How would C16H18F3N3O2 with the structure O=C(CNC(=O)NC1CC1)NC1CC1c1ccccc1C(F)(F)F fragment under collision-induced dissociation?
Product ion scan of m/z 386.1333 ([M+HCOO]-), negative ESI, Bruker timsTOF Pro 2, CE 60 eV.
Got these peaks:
139.0495:13 140.0502:39[C10H6N-] 142.0668:21 145.0271:100[C7H4F3-] 160.0566:13[C10H7FN-] 170.0612:22[C11H8NO-] 183.0433:41[C10H6F3-] 197.0719:18[C12H9N2O-]
